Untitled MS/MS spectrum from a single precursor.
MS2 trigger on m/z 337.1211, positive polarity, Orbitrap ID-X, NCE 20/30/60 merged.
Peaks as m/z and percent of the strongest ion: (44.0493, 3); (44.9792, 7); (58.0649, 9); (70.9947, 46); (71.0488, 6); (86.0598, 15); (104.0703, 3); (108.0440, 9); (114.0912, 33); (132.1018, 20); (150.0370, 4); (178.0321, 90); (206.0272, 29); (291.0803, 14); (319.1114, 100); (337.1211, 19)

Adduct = [M+H]+
Precursor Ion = C16H21N2O4S+
Formula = C16H20N2O4S
Rdbe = 8
Smiles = Cc1ccc(-c2nc(CC(=O)N3CCOCC3CCO)cs2)o1
